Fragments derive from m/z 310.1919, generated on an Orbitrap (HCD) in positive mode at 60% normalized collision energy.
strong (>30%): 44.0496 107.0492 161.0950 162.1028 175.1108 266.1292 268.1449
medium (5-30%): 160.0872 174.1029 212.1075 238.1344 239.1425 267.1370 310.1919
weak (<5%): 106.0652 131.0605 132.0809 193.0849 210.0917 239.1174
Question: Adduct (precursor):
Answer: [M+H]+
Question: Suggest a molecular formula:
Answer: C19H23N3O
Question: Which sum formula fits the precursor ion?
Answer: C19H24N3O+
Question: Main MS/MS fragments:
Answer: 268.1449 C16H18N3O+, 266.1292 C16H16N3O+, 107.0492 C7H7O+
Question: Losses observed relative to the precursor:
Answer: C3H6 (propene) to 268.1449
Question: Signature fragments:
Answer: 107.0492 = hydroxybenzyl
Question: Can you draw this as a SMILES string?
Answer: CC(C)Oc1ccc(Cc2ccc(NC3=NCCN3)cc2)cc1
